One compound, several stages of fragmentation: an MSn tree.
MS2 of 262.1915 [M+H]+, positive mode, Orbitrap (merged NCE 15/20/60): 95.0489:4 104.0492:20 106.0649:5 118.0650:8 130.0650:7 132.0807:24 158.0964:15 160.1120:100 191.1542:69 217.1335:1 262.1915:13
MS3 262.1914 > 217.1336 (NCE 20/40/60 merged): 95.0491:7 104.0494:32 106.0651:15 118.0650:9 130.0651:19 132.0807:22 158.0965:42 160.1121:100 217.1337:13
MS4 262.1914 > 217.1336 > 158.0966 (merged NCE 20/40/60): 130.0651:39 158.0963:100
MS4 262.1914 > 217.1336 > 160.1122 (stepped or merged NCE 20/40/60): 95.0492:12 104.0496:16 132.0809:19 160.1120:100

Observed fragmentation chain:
C15H24N3O+ -(C2H7N)-> C13H17N2O+ -(C2H5NO)-> C11H12N+
C15H24N3O+ -(C2H7N)-> C13H17N2O+ -(C2H3NO)-> C11H14N+
Which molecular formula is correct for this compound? C15H23N3O
SMILES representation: CCNC(=O)N(C)C1CCCN(c2ccccc2)C1
